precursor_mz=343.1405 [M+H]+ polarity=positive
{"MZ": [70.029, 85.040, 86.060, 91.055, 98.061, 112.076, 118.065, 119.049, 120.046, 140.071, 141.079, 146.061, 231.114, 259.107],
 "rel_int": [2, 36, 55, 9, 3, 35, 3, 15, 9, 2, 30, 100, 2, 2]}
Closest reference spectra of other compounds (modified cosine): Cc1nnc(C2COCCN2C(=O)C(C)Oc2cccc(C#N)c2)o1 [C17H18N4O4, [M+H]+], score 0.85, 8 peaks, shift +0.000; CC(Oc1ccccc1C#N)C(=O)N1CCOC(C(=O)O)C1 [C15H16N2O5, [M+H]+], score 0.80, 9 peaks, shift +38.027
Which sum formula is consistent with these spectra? C17H18N4O4
Give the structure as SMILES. C1OCCN(C(=O)C(C)Oc2ccccc2C#N)C1c1nnc(C)o1
Instrument: Bruker timsTOF Pro 2
CE: 40 eV
Collision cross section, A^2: 174.1
